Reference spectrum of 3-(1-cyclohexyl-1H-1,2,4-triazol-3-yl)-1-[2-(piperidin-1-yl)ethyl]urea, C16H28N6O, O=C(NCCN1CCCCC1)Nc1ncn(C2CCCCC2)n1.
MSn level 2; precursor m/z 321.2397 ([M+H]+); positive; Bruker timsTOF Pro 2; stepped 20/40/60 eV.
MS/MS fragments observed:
#Peak m/z	I(rel)
85.0522	2
111.0309	44
112.1131	14
129.1394	10
154.0731	23
155.1186	3
193.1090	9
236.1514	26
321.2415	100
